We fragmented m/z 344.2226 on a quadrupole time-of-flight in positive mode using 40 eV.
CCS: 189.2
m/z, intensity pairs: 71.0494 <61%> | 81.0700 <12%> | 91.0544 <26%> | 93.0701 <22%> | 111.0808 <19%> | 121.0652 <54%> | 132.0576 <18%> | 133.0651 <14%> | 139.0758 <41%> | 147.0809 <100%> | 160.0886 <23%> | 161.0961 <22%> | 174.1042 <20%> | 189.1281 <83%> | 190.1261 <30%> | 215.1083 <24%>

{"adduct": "[M+H]+", "formula": "C21H29NO3", "smiles": "COc1cccc(C2CCN(C(=O)C3CC3C3CCCO3)C2(C)C)c1", "name": "rac-3-(3-methoxyphenyl)-2,2-dimethyl-1-[(1R,2R)-2-(oxolan-2-yl)cyclopropanecarbonyl]pyrrolidine"}
